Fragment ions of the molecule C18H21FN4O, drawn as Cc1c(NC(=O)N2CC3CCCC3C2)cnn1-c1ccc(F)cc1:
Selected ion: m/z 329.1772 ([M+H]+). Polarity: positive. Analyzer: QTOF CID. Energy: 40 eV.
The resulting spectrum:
strong (>30%): 218.073 [C11H9FN3O+]
medium (5-30%): 95.086 [C7H11+] 110.040 112.112 [C7H14N+] 148.056 163.067 [C9H8FN2+] 175.067 [C10H8FN2+] 190.078 [C10H9FN3+]
weak (<5%): 111.048 122.039 138.092 [C8H12NO+] 191.062
